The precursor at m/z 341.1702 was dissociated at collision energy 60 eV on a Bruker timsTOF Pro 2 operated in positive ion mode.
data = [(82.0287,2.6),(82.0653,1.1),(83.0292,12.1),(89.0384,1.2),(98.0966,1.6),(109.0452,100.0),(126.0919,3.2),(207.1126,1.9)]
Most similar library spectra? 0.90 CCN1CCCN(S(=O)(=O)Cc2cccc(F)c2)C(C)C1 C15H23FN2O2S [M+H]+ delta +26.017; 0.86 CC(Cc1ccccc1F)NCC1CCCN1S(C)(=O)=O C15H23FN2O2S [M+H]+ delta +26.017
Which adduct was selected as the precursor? [M+H]+
Top-ranked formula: C17H25FN2O2S
Write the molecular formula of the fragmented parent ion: C17H26FN2O2S+
Assigned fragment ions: 109.0452 C7H6F+
What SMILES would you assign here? O=S(=O)(CC1CCC1)NC1CCN(Cc2ccccc2F)CC1
